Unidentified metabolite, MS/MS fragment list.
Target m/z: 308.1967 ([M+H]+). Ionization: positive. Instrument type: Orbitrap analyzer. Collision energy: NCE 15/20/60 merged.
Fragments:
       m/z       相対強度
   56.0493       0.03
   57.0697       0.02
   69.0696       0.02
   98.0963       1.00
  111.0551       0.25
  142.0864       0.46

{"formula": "C16H25N3O3", "smiles": "Cc1ccc(OCC2CCN(C(=O)OC(C)(C)C)CC2)nn1"}
